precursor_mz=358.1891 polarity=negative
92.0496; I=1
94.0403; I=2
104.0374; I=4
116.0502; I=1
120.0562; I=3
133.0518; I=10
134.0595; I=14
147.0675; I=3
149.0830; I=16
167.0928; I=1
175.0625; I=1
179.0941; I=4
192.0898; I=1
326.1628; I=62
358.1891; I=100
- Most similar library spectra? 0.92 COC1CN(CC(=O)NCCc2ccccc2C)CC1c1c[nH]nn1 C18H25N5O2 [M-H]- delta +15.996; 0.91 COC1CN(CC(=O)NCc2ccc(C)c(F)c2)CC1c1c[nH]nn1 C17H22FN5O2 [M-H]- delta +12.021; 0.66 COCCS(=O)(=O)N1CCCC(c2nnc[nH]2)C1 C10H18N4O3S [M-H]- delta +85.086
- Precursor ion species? [M-H]-
- Molecular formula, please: C18H25N5O3
- Structure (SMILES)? COCc1ccccc1CNC(=O)CN1CC(OC)C(c2c[nH]nn2)C1
- Instrument: Bruker timsTOF Pro 2
- Energy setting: stepped 20/40/60 eV
- Collision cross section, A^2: 186.1
